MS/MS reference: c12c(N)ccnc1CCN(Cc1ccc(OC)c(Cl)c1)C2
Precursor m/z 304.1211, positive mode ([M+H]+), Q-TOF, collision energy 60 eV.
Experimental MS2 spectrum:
mz,intensity,formula
148.088,28,C8H10N3+
132.069,21,C8H8N2+
121.077,999,C7H9N2+
94.066,934,
93.058,69,C6H7N+
93.046,35,
78.035,22,C5H4N+
77.039,35,C6H5+
Collision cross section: 176.3
